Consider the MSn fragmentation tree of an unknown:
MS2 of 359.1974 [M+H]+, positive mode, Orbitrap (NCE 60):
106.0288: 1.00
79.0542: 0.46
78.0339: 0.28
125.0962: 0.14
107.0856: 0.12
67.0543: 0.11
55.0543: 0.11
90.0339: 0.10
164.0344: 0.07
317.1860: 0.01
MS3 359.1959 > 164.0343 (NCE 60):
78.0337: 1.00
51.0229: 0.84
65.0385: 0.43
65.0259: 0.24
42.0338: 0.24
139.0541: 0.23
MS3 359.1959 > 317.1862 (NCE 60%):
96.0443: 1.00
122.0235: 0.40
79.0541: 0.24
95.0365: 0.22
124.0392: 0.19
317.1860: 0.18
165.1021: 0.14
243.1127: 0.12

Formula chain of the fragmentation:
C20H27N2O4+ -(C12H21NO)-> C8H6NO3+
C20H27N2O4+ -(C2H2O)-> C18H25N2O3+
formula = C20H26N2O4
smiles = COC(=O)c1ccnc(C(=O)N2CC(C)(C)OC3(CC4CCC3C4)C2)c1
